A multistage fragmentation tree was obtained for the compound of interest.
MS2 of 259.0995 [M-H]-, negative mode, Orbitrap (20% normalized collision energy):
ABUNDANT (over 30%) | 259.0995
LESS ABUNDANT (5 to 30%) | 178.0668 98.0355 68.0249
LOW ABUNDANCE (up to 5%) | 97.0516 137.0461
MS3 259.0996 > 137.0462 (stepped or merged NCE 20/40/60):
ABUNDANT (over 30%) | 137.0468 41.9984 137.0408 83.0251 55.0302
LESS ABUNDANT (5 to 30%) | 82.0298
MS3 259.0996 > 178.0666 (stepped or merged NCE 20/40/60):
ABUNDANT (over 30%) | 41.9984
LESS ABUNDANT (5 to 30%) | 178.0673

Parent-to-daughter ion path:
C13H12FN4O- -(C8H7F)-> C5H5N4O-
Write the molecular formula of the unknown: C13H13FN4O
Connectivity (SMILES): O=C(NCc1ncn[nH]1)C1CC1c1ccc(F)cc1
